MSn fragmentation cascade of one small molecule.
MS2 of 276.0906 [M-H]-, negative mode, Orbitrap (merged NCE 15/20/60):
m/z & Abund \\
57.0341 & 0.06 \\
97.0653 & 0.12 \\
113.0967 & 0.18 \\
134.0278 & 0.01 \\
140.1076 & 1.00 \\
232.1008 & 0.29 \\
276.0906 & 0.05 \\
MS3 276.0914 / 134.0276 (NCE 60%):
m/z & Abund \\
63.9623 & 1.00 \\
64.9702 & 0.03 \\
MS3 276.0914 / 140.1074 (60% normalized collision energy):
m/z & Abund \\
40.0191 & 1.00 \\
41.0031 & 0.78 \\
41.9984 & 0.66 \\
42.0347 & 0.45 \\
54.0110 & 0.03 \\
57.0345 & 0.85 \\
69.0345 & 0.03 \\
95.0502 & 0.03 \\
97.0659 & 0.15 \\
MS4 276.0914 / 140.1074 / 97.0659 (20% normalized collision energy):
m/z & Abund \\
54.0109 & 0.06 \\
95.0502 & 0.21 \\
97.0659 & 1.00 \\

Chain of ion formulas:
C11H18NO5S-, minus C7H10O3 gives C4H8NO2S-
C11H18NO5S-, minus C3H4O4S gives C8H14NO-, minus C2H5N gives C6H9O-
Neutral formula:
C11H19NO5S
SMILES:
CCCCCC(=O)N1CCS(=O)(=O)CC1C(=O)O
Identify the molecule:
4-Hexanoyl-1,1-dioxo-1,4-thiazinane-3-carboxylic acid
